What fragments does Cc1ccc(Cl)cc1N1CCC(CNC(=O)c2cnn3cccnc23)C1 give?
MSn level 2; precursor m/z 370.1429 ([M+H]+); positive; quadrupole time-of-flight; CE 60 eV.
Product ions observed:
**Intense [30-100%]** 146.0354
**Moderate [5-30%]** 91.0297 118.0407
Collision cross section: 189.0
